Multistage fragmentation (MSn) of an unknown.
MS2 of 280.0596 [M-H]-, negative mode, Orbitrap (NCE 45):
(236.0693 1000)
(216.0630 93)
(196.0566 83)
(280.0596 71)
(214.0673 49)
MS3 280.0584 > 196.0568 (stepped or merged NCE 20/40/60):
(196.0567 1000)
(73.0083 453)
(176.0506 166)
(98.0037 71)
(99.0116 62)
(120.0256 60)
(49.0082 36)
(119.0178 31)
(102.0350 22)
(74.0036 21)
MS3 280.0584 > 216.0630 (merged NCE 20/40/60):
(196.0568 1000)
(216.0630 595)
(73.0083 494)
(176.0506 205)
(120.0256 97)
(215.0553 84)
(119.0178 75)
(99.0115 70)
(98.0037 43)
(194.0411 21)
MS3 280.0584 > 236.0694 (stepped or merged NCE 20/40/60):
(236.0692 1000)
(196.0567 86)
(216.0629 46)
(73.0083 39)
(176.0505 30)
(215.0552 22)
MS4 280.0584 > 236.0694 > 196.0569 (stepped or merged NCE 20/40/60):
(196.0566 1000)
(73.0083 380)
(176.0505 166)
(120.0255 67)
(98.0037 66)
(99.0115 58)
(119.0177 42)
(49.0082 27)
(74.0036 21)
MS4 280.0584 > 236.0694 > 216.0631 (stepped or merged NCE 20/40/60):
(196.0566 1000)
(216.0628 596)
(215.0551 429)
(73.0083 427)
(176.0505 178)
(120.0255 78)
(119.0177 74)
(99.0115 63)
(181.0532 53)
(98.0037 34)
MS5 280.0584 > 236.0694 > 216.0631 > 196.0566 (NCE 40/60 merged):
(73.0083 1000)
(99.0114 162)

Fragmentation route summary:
C14H9F3NO2- -(CH2F2O2)-> C13H7FN-
C14H9F3NO2- -(CHFO2)-> C13H8F2N-
C14H9F3NO2- -(CO2)-> C13H9F3N- -(F2H2)-> C13H7FN-
C14H9F3NO2- -(CO2)-> C13H9F3N- -(FH)-> C13H8F2N- -(FH)-> C13H7FN-
{"formula": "C14H10F3NO2", "smiles": "c1cc(C(F)(F)F)ccc1Nc1ccc(C(=O)O)cc1"}
